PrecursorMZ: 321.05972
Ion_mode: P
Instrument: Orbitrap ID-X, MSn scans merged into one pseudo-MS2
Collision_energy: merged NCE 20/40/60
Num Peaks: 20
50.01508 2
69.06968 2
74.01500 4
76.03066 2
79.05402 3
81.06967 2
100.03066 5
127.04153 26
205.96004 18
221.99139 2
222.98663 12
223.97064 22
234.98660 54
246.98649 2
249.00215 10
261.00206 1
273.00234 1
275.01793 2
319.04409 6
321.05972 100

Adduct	[M+H]+
Formula	C15H17BrN2O
Precursor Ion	C15H18BrN2O+
Fragments	249.00215 C11H10BrN2+, 234.98660 C10H8BrN2+, 222.98663 C9H8BrN2+, 205.96004 C9H5BrN+, 127.04153 C9H5N+
Groups	alcohol, benzene ring, pyridine, piperidine, aryl bromide
Smiles	OCC1CCN(c2ccc3ccc(Br)cc3n2)CC1
Name	[1-(7-bromoquinolin-2-yl)piperidin-4-yl]methanol
